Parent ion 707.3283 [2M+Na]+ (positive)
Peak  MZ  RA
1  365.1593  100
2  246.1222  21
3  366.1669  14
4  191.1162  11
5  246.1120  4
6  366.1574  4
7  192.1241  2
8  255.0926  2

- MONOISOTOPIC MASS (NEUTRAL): 342.1692
- So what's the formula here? C18H22N4O3
- What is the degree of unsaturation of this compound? 10
- SMILES: O=C(NC1CCN(C(=O)NCc2noc3ccccc23)CC1)C1CC1
- Instrument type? Bruker timsTOF Pro 2
- Which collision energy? 60 eV
- CCS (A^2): 252.9
